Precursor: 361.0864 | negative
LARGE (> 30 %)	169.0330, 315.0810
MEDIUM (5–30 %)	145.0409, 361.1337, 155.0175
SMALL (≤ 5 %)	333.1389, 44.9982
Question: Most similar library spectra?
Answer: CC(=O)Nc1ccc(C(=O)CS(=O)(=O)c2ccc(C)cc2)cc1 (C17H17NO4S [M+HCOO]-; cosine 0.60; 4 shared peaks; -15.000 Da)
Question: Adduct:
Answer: [M+HCOO]-
Question: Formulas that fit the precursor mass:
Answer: C16H16N2O3S (+0.1 ppm), C9H22ClN4O2PS (-2.4 ppm), C13H14F2N2O5 (+3.5 ppm), C11H11F3N6O2 (-4.3 ppm), C9H13FN8O2S (+5.0 ppm); 34 CHNOPSFCl formulas within 5 ppm
Question: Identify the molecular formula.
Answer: C16H16N2O3S
Question: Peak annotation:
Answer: 315.0810 C16H15N2O3S-, 169.0330 C8H9O2S-, 155.0175 C7H7O2S-, 145.0409 C8H5N2O-
Question: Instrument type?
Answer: Orbitrap ID-X
Question: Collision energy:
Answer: 20% (normalized)
